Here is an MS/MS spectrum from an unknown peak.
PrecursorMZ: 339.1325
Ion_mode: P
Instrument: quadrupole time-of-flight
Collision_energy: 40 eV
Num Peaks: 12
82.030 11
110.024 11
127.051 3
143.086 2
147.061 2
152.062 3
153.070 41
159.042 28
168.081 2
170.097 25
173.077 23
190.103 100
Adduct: [M+H]+
What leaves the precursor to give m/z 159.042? C9H12N2O2
Write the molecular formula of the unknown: C17H17F3N2O2
DBE: 9
Notes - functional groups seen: amide, benzene ring, trifluoromethyl
Give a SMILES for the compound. Cc1cc(C(=O)NC2CCCC2c2ccccc2C(F)(F)F)on1
